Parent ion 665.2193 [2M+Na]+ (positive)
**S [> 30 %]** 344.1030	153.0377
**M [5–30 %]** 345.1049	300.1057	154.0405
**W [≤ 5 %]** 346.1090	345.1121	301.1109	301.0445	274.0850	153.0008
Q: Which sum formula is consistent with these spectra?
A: C15H19N3O3S
Q: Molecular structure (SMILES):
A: CCc1cc(C(=O)NC2(c3ncon3)CCOCC2)sc1C
Q: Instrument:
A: Bruker timsTOF Pro 2
Q: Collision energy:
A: 60 eV
Q: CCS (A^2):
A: 260.4
